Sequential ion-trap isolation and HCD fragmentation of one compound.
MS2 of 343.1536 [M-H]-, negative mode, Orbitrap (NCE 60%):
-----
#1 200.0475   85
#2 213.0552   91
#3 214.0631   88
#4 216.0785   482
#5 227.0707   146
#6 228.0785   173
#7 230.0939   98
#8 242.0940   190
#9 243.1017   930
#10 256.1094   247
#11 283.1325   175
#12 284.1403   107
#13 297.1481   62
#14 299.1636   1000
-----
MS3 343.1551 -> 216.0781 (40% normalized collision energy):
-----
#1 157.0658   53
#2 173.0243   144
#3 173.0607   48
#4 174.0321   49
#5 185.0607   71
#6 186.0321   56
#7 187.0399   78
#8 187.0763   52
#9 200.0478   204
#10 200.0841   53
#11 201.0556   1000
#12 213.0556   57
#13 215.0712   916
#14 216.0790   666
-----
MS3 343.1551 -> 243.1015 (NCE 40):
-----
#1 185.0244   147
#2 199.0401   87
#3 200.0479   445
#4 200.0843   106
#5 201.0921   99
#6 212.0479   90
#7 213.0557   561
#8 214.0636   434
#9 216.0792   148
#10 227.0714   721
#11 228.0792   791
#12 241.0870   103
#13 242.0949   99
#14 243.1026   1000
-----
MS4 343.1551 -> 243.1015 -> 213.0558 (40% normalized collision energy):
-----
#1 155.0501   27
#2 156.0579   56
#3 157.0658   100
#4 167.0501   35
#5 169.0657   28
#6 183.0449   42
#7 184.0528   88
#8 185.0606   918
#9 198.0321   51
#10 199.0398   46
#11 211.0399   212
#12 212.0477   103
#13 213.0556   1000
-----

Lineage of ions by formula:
C20H23O5- -(C7H11O2)-> C13H12O3-
C20H23O5- -(C5H8O2)-> C15H15O3- -(C2H6)-> C13H9O3-
Molecular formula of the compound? C20H24O5. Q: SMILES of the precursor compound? CC(C)c1cc2c(c(O)c1O)C13CCCC(C)(C)C1C(OC3=O)C2=O. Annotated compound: Galdosol.
